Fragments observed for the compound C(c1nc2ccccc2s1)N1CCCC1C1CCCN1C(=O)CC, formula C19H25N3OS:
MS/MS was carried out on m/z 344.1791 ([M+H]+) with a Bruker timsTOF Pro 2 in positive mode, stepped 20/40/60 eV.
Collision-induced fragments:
344.181 999 C19H26N3OS+
209.166 388 C12H21N2O+
177.049 46 C9H9N2S+
153.139 77 C9H17N2+
148.022 140 C8H6NS+
140.108 29 C8H14NO+
136.113 169 C9H14N+
136.023 46 C7H6NS+
124.113 44 C8H14N+
110.097 76 C7H12N+
84.081 61 C5H10N+
CCS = 180.9
